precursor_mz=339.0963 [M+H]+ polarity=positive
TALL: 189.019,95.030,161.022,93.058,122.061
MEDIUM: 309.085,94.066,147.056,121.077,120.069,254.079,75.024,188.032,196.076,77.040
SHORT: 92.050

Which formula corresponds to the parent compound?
C16H13F3N2O3
Contained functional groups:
amide, benzene ring, pyridine, trifluoromethyl
Structure, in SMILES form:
O=C(Nc1cnc2c(c1)COCC2)c1cccc(OC(F)(F)F)c1
Instrument:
Bruker timsTOF Pro 2
Energy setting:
60 eV
